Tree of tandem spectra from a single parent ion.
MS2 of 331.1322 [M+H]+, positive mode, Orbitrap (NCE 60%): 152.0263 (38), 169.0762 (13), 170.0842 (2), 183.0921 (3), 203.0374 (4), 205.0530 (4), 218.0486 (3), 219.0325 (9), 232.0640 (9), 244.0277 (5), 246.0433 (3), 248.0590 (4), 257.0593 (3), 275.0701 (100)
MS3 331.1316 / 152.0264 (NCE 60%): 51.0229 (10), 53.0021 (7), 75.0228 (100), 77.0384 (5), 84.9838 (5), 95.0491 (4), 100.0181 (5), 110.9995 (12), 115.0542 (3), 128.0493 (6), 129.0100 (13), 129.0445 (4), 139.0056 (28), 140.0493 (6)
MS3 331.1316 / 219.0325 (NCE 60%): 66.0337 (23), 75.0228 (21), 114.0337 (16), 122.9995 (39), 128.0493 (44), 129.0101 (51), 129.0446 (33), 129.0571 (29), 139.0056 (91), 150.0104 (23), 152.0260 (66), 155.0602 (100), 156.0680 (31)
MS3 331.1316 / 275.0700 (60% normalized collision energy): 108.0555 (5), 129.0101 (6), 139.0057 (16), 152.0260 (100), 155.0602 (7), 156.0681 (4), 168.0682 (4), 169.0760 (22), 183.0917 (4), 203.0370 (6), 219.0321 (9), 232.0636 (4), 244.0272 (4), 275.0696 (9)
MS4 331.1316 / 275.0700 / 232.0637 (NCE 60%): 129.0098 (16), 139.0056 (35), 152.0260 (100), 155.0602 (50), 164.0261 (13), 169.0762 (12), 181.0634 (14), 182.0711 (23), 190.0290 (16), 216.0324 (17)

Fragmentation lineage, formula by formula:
C17H20ClN4O+, minus C4H8 gives C13H12ClN4O+, minus CHNO gives C12H11ClN3+
formula	C17H19ClN4O
smiles	c1cccc(-n2nc3c(OCCCC)nnc(C)c3c2C)c1Cl
